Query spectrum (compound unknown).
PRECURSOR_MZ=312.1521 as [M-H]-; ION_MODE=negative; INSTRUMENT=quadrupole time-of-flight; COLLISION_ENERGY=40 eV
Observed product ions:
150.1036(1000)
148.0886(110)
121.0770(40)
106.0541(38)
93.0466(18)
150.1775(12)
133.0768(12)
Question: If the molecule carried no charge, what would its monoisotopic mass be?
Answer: 313.1590
Question: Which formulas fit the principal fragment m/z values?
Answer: 150.1036 C8H12N3-; 121.0770 C7H9N2-; 106.0541 C6H6N2-
Question: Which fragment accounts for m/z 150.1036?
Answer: C8H12N3-
Question: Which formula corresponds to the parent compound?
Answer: C18H20FN3O
Question: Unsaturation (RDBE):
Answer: 10
Question: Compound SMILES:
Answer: O=C(C1CCc2cc(F)ccc21)N1CCC(c2ncc[nH]2)CC1
Question: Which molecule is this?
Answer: 1-(5-fluoro-2,3-dihydro-1H-indene-1-carbonyl)-4-(1H-imidazol-2-yl)piperidine
